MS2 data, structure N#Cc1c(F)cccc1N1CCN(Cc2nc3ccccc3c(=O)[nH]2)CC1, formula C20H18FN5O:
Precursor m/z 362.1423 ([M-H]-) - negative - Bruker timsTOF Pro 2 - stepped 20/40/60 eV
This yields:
mid-size peaks: [158.049 214.099 200.083 159.056 184.052 115.031]
big peaks: [362.143 135.037]
